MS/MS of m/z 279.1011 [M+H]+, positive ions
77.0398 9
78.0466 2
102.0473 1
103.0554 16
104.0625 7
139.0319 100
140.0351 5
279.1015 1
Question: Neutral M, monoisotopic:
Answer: 278.0934
Question: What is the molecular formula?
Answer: C13H15ClN4O
Question: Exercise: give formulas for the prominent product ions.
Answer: 139.0319 C8H8Cl+; 103.0554 C8H7+; 77.0398 C6H5+
Question: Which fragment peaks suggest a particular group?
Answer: 77.0398 = phenyl
Question: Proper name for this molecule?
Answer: 1-[(4-chloro-2-methylphenyl)methyl]-N,N-dimethyl-1H-1,2,3-triazole-4-carboxamide
Question: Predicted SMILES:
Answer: Cc1cc(Cl)ccc1Cn1cc(C(=O)N(C)C)nn1
Question: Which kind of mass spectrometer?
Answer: Bruker timsTOF Pro 2
Question: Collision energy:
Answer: 20/40/60 eV combined
Question: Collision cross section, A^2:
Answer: 164.4
